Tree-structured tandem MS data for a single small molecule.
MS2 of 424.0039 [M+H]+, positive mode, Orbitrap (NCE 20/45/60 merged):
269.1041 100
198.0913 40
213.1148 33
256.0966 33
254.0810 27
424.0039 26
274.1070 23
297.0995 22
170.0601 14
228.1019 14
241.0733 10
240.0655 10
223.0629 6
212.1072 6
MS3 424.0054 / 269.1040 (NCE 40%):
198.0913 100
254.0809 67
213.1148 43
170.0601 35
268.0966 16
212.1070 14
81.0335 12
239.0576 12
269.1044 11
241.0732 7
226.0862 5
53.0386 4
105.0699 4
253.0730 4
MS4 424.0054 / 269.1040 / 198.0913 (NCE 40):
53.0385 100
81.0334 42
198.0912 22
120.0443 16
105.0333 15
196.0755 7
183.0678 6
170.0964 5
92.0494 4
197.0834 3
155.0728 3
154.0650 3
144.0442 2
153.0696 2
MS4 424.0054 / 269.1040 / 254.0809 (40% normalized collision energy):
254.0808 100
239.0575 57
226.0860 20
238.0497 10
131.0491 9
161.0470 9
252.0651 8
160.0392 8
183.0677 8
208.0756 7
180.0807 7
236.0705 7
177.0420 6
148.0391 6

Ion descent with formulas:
C17H15INO4+, minus CIO gives C16H15NO3+, minus CH3 gives C15H12NO3+
{"formula": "C17H14INO4", "smiles": "CC(C)c1cc2oc(=O)c(I)c(O)c2c(=O)n1-c1ccccc1"}
